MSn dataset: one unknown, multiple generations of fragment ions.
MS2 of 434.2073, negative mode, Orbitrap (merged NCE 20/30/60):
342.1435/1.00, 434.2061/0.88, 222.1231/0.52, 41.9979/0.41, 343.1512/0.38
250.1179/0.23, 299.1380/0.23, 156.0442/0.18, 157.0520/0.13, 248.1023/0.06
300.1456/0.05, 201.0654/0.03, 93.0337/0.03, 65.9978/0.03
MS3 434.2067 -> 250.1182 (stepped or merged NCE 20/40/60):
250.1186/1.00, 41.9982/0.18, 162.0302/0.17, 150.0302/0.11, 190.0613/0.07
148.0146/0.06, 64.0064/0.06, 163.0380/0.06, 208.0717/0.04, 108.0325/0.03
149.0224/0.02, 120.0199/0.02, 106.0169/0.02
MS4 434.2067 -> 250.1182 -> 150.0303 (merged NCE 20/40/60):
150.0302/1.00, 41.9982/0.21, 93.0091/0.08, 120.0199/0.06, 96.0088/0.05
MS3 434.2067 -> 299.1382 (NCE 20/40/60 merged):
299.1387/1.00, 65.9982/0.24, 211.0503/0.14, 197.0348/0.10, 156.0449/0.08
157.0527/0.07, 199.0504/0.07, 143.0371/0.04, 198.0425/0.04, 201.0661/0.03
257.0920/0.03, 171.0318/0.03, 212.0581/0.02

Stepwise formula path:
C25H28N3O4- -(C13H12O)-> C12H16N3O3- -(C6H12O)-> C6H4N3O2-
C25H28N3O4- -(C8H9NO)-> C17H19N2O3-
Precursor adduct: [M-H]-. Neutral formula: C25H29N3O4. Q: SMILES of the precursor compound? CC(C)OCCCN1CC2=C(C1=O)C(c1ccc(OCc3ccccc3)cc1)NC(=O)N2.
